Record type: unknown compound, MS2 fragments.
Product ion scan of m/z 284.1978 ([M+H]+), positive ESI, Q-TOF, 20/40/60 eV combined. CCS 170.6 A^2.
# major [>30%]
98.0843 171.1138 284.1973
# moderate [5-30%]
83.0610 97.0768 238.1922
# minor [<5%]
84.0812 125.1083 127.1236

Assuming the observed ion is [M+H]+, M is 284.1978 - 1.0073 = 283.1905 Da.
10 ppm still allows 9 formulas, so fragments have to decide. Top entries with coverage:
C14H25N3O3 +3.3 ppm, 100%
C12H22FN7 -5.5 ppm, 61%
C8H26N7O2P +6.9 ppm, 51%
C12H22FN7 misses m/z 171.1138; C14H25N3O3 gets it as C8H15N2O2+.
Final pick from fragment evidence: C14H25N3O3, at +3.3 ppm, RDBE 4.
Sub-formulas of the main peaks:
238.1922 C13H24N3O+, loss of formic acid (or H2O + CO) (CH2O2)
171.1138 C8H15N2O2+, loss of C6H11NO
98.0843 C5H10N2+, loss of C9H16NO3
97.0768 C5H9N2+, loss of C9H17NO3
83.0610 C4H7N2+, loss of C10H19NO3
The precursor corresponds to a C14H25N3O3 species with structure CC(C(=O)O)N1CCN(CC(=O)N2CCCCC2)CC1.
